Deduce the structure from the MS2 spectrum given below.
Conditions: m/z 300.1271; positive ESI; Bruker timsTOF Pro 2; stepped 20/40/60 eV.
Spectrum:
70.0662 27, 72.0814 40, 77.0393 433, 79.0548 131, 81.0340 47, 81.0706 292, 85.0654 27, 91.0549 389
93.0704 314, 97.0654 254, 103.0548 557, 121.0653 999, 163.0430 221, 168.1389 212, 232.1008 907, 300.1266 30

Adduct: [M+H]+
Neutral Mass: 299.1191
Fragments: 232.1008 C10H18NO3S+, 121.0653 C8H9O+, 103.0548 C8H7+, 97.0654 C6H9O+, 93.0704 C7H9+, 91.0549 C7H7+, 81.0706 C6H9+, 77.0393 C6H5+
Formula: C14H21NO4S
Rdbe: 5
Smiles: c1(C2CCCN2S(=O)(=O)CC2CCCCO2)ccco1
